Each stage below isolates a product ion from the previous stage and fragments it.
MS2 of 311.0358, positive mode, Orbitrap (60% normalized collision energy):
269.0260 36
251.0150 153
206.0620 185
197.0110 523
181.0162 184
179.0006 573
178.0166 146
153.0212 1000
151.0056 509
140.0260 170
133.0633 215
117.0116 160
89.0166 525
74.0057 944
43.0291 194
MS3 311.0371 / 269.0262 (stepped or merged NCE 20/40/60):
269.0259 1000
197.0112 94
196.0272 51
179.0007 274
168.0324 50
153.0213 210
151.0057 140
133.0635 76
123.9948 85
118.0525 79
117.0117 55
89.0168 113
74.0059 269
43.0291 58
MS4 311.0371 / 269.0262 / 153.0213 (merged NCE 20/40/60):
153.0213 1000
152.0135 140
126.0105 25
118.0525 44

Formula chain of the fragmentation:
C12H12ClN4O2S+, minus C2H2O gives C10H10ClN4OS+
Q: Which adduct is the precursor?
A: [M+H]+
Q: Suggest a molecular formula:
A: C12H11ClN4O2S
Q: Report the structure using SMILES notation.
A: c1(=O)nc(SC)[nH]nc1-c1cc(Cl)ccc1NC(C)=O
